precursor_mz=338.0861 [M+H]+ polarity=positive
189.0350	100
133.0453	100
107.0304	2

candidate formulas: C16H16FNO4S (+1.2 ppm), C11H14ClF6N3 (+2.3 ppm), C18H18Cl2FN (-3.6 ppm); 82 CHNOPSFCl formulas within 10 ppm
formula: C16H16FNO4S
fragments: 189.0350 C11H6FO2+, 133.0453 C9H6F+
smiles: o1c(C(=O)N2CCS(=O)(=O)C(C)C2)ccc1-c1ccccc1F
name: 4-[5-(2-fluorophenyl)furan-2-carbonyl]-2-methyl-1lambda6-thiomorpholine-1,1-dione
instrument: Bruker timsTOF Pro 2
collision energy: 40 eV
ccs: 177.1
